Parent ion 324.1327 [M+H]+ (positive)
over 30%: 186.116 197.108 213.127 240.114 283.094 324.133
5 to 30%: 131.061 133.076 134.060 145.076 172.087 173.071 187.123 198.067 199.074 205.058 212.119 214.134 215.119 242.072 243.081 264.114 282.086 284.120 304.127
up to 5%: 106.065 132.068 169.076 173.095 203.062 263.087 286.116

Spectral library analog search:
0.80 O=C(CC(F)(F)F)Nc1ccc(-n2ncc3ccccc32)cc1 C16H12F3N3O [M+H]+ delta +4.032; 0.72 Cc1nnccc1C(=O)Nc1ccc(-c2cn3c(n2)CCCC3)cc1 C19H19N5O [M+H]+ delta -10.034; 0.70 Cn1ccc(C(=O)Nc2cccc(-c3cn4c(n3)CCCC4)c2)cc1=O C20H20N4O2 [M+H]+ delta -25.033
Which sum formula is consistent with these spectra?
C16H16F3N3O
Peak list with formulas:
240.114 C14H14N3O+; 197.108 C13H13N2+; 186.116 C12H14N2+
Top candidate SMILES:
O=C(CC(F)(F)F)Nc1cccc(-c2cn3c(n2)CCCC3)c1
Compound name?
3,3,3-trifluoro-N-(3-{5H,6H,7H,8H-imidazo[1,2-a]pyridin-2-yl}phenyl)propanamide
MS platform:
Orbitrap ID-X
Collision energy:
NCE 60%
